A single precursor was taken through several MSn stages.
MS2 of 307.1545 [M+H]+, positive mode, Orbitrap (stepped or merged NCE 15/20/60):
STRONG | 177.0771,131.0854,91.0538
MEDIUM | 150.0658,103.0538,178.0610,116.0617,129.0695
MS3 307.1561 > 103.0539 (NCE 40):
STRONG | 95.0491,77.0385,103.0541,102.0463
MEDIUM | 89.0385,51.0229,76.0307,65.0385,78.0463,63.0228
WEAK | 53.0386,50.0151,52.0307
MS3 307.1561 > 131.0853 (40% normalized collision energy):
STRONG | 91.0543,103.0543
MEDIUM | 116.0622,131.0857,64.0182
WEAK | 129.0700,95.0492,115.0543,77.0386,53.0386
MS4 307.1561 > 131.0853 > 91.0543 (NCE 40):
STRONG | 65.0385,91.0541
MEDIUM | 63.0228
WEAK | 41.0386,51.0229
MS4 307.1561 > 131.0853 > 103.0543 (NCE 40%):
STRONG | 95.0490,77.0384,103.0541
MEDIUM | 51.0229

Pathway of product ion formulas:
C18H19N4O+ -(C10H12N4O)-> C8H7+
C18H19N4O+ -(C8H8N4O)-> C10H11+ -(C3H4)-> C7H7+
C18H19N4O+ -(C8H8N4O)-> C10H11+ -(C2H4)-> C8H7+
FORMULA	C18H18N4O
SMILES	Cn1cnc2c(C(=O)NC3(c4ccccc4)CCC3)ccnc21
